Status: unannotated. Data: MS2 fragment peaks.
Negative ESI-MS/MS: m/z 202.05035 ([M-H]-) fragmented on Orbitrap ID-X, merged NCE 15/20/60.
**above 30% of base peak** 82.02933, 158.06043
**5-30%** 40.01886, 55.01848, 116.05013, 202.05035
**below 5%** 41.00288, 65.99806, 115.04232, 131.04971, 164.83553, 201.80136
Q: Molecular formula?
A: C11H9NO3
Q: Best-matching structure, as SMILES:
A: O=C(O)c1c(-c2ccccc2)noc1C
